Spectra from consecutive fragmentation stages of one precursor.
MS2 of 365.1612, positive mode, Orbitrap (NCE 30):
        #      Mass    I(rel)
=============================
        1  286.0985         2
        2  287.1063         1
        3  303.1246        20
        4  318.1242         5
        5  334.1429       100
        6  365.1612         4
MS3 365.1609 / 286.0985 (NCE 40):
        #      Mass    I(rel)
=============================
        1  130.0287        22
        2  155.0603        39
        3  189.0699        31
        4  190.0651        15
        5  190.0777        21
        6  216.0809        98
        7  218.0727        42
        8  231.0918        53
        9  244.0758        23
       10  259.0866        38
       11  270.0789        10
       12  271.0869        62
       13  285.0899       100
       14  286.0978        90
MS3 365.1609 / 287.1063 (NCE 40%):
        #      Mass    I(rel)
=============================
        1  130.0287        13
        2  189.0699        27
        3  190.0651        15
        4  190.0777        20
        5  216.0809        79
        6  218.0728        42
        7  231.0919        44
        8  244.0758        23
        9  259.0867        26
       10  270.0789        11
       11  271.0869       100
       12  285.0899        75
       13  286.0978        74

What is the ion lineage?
C20H21N4O3+, minus C2H9NO2 gives C18H12N3O+
{"adduct": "[M+H]+", "formula": "C20H20N4O3", "smiles": "CON=C(N)c1ccc(-c2ccc(-c3ccc(C(N)=NOC)cc3)o2)cc1"}
